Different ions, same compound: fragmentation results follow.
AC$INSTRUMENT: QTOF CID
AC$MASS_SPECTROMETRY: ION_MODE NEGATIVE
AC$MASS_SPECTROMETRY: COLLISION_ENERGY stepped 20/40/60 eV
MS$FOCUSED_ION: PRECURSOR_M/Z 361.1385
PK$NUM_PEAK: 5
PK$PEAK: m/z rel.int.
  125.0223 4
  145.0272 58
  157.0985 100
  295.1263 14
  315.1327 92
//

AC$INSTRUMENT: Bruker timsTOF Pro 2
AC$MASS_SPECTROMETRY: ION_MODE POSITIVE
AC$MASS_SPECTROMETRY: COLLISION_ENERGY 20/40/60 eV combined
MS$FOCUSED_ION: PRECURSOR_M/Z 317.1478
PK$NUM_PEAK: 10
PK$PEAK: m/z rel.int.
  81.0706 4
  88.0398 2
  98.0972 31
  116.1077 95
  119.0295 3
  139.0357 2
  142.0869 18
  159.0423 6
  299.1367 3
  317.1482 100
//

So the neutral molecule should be 316.1403 from 361.1385 as [M+HCOO]-; 316.1405 from 317.1478 as [M+H]+.
Which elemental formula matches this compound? C15H19F3N2O2. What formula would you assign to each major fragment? from the [M+H]+ precursor, 159.0423 C8H6F3+; 142.0869 C7H12NO2+; 116.1077 C6H14NO+; 98.0972 C6H12N+; 81.0706 C6H9+. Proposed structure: C1CCC(CO)CN1C(=O)NCCc1cc(F)c(F)c(F)c1.
